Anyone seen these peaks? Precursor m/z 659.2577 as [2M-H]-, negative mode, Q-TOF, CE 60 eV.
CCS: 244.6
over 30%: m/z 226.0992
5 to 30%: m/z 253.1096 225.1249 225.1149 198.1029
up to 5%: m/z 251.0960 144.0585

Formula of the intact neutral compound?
C16H18N4O4
Give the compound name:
2-(methoxymethyl)-1-[4-(4H-1,2,4-triazol-4-yl)benzoyl]pyrrolidine-2-carboxylic acid
Tentative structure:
COCC1(C(=O)O)CCCN1C(=O)c1ccc(-n2cnnc2)cc1
